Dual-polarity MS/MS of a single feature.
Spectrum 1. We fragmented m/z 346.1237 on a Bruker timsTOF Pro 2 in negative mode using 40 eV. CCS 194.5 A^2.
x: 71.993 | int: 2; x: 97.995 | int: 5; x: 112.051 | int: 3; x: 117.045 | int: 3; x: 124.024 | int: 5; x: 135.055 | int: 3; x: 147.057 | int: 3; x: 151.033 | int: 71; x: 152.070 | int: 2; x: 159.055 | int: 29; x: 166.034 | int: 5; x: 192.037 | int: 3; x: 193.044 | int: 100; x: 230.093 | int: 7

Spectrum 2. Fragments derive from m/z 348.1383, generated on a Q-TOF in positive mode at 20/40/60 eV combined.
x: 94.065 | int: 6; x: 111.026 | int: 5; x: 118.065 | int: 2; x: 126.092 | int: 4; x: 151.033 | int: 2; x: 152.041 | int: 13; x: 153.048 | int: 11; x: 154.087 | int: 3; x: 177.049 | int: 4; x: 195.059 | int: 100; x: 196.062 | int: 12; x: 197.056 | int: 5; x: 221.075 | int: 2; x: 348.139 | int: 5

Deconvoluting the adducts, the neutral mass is 347.1310 from 346.1237 as [M-H]-, 347.1310 from 348.1383 as [M+H]+.
Q: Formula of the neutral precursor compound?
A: C17H21N3O3S
Q: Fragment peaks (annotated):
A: from the [M-H]- precursor, 193.044 C9H9N2OS-, 192.037 C9H8N2OS-, 166.034 C8H8NOS-, 151.033 C7H7N2S-, 97.995 C3H2N2S-
Q: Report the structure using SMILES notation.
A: Cc1cc(-c2csc(NC(=O)C(C)NC(=O)C3CCC3)n2)c(C)o1
